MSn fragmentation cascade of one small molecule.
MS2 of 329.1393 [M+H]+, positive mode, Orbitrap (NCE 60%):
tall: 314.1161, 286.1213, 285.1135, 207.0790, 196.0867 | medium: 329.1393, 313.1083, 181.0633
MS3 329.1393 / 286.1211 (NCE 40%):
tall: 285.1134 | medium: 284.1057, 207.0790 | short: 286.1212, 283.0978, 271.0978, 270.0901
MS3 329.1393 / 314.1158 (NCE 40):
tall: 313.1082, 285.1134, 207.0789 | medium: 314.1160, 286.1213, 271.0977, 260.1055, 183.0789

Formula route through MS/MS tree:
C20H17N4O+, minus CH3 gives C19H14N4O+
Formula	C20H16N4O
Smiles	COc1cccc(Nc2cc(C)c(C#N)c3nc4ccccc4n23)c1
